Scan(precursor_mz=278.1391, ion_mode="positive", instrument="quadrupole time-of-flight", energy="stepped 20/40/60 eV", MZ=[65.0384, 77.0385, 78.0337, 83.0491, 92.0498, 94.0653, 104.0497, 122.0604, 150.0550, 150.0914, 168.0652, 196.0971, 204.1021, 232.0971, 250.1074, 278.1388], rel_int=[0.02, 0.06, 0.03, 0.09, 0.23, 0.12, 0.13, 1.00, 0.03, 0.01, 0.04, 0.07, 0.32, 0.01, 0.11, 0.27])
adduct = [M+H]+
neutral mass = 277.1314
formula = C15H19NO4
fragments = 204.1021 C12H14NO2+; 122.0604 C7H8NO+; 104.0497 C7H6N+; 94.0653 C6H8N+; 92.0498 C6H6N+
smiles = CCOC(=O)COc1cccc(NC(=O)C2CCC2)c1
name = ethyl 2-(3-cyclobutaneamidophenoxy)acetate
